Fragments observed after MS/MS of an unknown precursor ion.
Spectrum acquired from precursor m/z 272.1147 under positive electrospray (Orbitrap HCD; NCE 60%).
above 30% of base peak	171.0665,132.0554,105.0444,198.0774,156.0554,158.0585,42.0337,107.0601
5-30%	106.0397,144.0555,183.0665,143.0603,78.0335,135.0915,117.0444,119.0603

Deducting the [M+H]+ adduct from the precursor gives 272.1147 - 1.0073 = 271.1074 Da.
The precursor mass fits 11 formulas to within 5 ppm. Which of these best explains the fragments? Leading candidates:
C13H13N5O2 +1.8 ppm, 100%
C10H14FN5O3 -2.4 ppm, 50%
C9H18FNO7 +2.6 ppm, 34%
C11H18N3O3P -4.3 ppm, 50%
C8H14ClN9 +5.0 ppm, 50%
Peak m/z 198.0774 is consistent with C10H8N5+, a subformula of C13H13N5O2 but not of C8H14ClN9.
Selected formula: C13H13N5O2 (error +1.8 ppm, RDBE 10).
Explained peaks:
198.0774 C10H8N5+, loss of C3H6O2 (methyl acetate or propionic acid)
183.0665 C10H7N4+, loss of C3H7NO2
107.0601 C6H7N2+, loss of C7H7N3O2
78.0335 C5H4N+, loss of C8H10N4O2
Fragment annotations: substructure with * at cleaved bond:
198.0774 *c1cc2nccc(-c3cnn(*)c3C)n2n1
107.0601 *c1cnn(CC)c1C
The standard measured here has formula C13H13N5O2 and structure CCn1ncc(-c2ccnc3cc(C(=O)O)nn23)c1C.
